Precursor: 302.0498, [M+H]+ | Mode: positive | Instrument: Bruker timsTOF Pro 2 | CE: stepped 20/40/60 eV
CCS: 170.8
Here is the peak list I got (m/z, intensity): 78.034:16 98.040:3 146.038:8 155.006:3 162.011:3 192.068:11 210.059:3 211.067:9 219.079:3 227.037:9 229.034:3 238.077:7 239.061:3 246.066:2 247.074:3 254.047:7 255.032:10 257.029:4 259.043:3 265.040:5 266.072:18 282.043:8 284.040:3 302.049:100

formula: C15H9ClFN3O
name: 2-[2-(2-chloro-6-fluorophenyl)ethenyl]-3H,4H-pyrido[3,4-d]pyrimidin-4-one
smiles: O=c1[nH]c(C=Cc2c(F)cccc2Cl)nc2cnccc12
